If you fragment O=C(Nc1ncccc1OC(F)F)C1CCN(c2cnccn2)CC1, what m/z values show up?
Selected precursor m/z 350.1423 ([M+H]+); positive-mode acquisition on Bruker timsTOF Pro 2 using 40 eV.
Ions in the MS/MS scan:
intense [30-100%]: [108.0560 162.1033 190.0980]
moderate [5-30%]: [93.0451 134.0719 161.0526 172.0880]
faint [0-5%]: [79.0290 96.0558 146.0724 160.0869]
CCS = 171.6
